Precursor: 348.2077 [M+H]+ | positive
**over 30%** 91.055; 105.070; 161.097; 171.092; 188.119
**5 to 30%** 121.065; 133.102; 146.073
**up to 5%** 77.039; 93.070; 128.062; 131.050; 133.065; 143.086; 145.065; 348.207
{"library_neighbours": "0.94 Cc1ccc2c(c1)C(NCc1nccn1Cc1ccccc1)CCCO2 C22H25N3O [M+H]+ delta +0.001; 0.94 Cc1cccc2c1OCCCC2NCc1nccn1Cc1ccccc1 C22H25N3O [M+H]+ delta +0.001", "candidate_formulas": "C9H24F3N9O2 (-0.2 ppm), C22H25N3O (+1.9 ppm), C21H30ClNO (-3.4 ppm), C11H27F2N5O5 (+6.9 ppm); 26 CHNOPSFCl formulas within 10 ppm", "formula": "C22H25N3O", "smiles": "C1(NCc2nccn2Cc2ccccc2)CCCOc2cc(C)ccc21", "name": "N-[(1-benzyl-1H-imidazol-2-yl)methyl]-8-methyl-2,3,4,5-tetrahydro-1-benzoxepin-5-amine", "instrument": "Bruker timsTOF Pro 2", "collision_energy": "20/40/60 eV combined", "ccs": "180.8"}
